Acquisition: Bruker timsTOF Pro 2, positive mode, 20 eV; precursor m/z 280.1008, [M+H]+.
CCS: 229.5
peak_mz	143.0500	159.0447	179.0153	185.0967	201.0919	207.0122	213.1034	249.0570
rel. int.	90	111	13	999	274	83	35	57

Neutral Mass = 279.0929
Candidate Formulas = C12H11F2N5O (+1.3 ppm), C11H18FNO4S (-1.9 ppm), C14H17NO3S (+2.2 ppm), C9H18ClN5OS (+5.2 ppm); 24 CHNOPSFCl formulas within 10 ppm
Formula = C14H17NO3S
Groups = sulfonamide; benzene ring
Smiles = CCCOc1ccc2cc(S(=O)(=O)NC)ccc2c1
